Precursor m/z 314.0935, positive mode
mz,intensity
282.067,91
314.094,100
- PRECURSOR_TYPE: [M+H]+
- Which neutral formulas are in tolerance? C16H12FN3O3 (-0.1 ppm), C8H14ClF2N7O2 (-1.1 ppm), C13H16ClF4NO (+1.8 ppm), C10H18Cl2FN5O (-3.3 ppm), C13H13F2N3O4 (-3.8 ppm); 27 CHNOPSFCl formulas within 5 ppm
- Formula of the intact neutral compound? C16H12FN3O3
- State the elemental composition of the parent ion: C16H13FN3O3+
- What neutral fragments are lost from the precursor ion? CH4O (methanol) to 282.067
- Structure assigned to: Flubendazole
- Structure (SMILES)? COC(=O)Nc1nc2ccc(C(=O)c3ccc(F)cc3)cc2[nH]1
- Instrument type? Orbitrap ID-X
- Which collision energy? 20% (normalized)
